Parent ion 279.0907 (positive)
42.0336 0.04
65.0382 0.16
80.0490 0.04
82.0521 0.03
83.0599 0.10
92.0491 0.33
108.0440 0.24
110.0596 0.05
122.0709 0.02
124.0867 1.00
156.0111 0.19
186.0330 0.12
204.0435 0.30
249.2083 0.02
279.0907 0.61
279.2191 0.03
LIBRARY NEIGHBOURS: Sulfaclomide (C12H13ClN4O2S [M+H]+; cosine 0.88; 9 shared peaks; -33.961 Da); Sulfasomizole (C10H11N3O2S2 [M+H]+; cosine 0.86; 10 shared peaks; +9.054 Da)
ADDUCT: [M+H]+
CANDIDATE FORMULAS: C9H18ClF3N2S (+1.0 ppm), C12H14N4O2S (-1.2 ppm), C20H10N2 (-3.5 ppm), C7H17F3N4S2 (-4.5 ppm); 19 CHNOPSFCl formulas within 5 ppm
FORMULA: C12H14N4O2S
CLASS: Benzene and substituted derivatives / Benzenesulfonamides
NAME: Sulfisomidine
SMILES: Cc1cc(NS(=O)(=O)c2ccc(N)cc2)nc(C)n1
INSTRUMENT: Orbitrap ID-X
COLLISION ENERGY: stepped or merged NCE 20/30/60
